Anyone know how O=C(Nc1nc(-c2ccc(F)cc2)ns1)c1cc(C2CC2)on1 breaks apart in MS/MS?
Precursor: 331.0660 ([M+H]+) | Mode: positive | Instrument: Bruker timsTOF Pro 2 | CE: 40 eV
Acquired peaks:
mass=222.014; ab=1.00
mass=154.013; ab=0.63
mass=122.041; ab=0.17
mass=136.040; ab=0.12
mass=112.022; ab=0.08
mass=224.010; ab=0.05
mass=194.019; ab=0.04
mass=156.009; ab=0.04
Collision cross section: 175.9
